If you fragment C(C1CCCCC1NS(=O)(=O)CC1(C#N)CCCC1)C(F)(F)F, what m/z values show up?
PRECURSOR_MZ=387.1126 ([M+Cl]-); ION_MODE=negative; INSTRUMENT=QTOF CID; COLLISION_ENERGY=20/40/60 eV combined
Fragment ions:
145.032 | 7% = C6H9O2S-; 170.027 | 6% = C7H8NO2S-; 291.116 | 15%; 311.124 | 8% = C15H20FN2O2S-; 331.129 | 43% = C15H21F2N2O2S-; 351.136 | 100% = C15H22F3N2O2S-
